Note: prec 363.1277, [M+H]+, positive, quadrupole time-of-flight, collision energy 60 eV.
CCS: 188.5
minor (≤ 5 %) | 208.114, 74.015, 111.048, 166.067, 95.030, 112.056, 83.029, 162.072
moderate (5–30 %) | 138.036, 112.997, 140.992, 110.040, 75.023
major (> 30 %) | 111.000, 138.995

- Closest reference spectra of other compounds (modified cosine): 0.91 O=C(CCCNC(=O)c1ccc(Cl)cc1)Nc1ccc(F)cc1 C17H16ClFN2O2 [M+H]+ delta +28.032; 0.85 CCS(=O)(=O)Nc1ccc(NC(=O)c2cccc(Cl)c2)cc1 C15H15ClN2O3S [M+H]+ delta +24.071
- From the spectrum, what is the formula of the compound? C19H20ClFN2O2
- Can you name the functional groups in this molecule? amide; benzene ring; aryl fluoride; aryl chloride
- SMILES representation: CCN(C(=O)CCCNC(=O)c1ccc(Cl)cc1)c1ccc(F)cc1
